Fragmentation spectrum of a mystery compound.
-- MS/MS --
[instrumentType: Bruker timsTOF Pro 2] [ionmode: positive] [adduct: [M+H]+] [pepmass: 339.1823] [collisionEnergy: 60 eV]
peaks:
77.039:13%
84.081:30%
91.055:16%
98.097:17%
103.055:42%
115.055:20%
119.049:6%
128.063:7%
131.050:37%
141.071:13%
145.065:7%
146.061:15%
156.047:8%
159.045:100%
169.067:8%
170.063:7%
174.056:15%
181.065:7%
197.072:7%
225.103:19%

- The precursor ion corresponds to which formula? C19H23N4O2+
- The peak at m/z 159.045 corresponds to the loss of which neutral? C9H16N4
- What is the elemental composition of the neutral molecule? C19H22N4O2
- How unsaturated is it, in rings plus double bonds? 11
- Connectivity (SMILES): CN(C(=O)c1oc2ccccc2c1Cn1cccn1)C1(CN)CCC1
- Proposed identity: N-[1-(aminomethyl)cyclobutyl]-N-methyl-3-[(1H-pyrazol-1-yl)methyl]-1-benzofuran-2-carboxamide
